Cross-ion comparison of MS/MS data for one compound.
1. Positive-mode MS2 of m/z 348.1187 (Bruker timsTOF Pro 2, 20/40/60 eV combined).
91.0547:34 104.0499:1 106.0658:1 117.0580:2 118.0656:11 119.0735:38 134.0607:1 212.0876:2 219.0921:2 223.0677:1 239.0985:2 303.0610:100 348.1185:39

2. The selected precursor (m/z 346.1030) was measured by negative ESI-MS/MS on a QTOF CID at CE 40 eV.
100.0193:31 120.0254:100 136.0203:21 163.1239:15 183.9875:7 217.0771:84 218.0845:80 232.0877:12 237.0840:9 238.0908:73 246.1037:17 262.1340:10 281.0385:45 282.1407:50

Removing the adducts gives 347.1114 from 348.1187 as [M+H]+, 347.1103 from 346.1030 as [M-H]-.
formula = C17H18FN3O2S
fragments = from the [M+H]+ precursor, 303.0610 C15H12FN2O2S+; 118.0656 C8H8N+; 91.0547 C7H7+
smiles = Fc1cc(C#N)ccc1S(=O)(=O)Nc1cc(CN(C)C)ccc1C
